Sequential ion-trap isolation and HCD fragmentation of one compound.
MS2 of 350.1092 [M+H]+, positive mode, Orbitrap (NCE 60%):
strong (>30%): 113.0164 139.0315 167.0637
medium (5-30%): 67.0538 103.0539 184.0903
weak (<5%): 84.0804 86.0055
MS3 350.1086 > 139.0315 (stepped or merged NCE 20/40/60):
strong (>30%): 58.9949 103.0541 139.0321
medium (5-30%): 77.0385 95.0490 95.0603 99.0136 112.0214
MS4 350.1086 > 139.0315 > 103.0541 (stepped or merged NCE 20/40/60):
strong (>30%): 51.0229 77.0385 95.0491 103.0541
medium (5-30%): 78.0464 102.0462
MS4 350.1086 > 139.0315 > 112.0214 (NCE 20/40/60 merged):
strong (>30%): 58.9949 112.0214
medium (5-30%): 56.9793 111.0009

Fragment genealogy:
C17H21ClN3OS+ -(C9H13N3OS)-> C8H8Cl+ -(ClH)-> C8H7+
{"formula": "C17H20ClN3OS", "smiles": "O=C(CCc1cccc(Cl)c1)NCC1CCCN1c1nccs1"}
